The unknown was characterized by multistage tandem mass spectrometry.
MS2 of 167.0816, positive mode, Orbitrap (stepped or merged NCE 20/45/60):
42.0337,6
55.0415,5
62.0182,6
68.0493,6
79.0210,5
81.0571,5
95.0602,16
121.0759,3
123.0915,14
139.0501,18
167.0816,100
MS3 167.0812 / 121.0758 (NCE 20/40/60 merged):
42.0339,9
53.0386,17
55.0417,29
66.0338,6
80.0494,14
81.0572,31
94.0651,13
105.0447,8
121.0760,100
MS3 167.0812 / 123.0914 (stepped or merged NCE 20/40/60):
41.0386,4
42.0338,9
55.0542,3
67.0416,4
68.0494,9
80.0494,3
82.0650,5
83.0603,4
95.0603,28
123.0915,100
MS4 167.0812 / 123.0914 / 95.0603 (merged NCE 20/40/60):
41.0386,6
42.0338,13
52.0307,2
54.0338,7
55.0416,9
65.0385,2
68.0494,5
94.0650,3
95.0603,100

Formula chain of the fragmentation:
C8H11N2O2+, minus CH2O2 gives C7H9N2+
C8H11N2O2+, minus CO2 gives C7H11N2+, minus C2H4 gives C5H7N2+
{"adduct": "[M+H]+", "formula": "C8H10N2O2", "smiles": "Cn1nc2c(c1C(=O)O)CCC2"}
